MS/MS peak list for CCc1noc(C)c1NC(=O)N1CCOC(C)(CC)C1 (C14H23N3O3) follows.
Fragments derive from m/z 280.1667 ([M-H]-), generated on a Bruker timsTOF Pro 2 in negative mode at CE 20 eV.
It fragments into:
strong (>30%): 98.025 [C4H4NO2-] 128.107 [C7H14NO-]
medium (5-30%): 109.039
Ion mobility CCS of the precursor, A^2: 189.6
